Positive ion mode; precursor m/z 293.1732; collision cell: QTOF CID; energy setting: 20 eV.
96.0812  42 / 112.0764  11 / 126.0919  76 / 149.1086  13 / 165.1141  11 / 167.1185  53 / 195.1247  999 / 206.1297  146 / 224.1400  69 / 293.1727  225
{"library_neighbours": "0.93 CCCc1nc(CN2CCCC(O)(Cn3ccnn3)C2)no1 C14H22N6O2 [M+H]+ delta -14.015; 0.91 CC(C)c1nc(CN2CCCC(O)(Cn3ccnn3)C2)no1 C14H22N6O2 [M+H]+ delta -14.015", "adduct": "[M+H]+", "neutral_mass": "292.1648", "formula": "C13H20N6O2", "fragments": "224.1400 C11H18N3O2+, 206.1297 C11H16N3O+, 195.1247 C9H15N4O+, 167.1185 C9H15N2O+, 126.0919 C7H12NO+, 96.0812 C6H10N+", "groups": "alcohol; tertiary amine; piperidine", "smiles": "C1N(Cc2noc(CC)n2)CCCC1(O)Cn1ccnn1"}
